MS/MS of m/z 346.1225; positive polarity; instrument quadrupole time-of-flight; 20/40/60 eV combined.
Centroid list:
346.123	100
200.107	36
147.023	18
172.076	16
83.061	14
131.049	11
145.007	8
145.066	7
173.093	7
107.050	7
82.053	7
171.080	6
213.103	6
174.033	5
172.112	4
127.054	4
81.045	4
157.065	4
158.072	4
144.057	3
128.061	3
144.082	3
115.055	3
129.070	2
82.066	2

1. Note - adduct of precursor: [M+H]+
2. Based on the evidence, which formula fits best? C17H19N3O3S
3. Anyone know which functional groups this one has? sulfonamide, benzene ring, piperidine, imidazole
4. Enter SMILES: Cn1cnc(S(=O)(=O)N2CCCC3(C=Cc4ccccc4O3)C2)c1
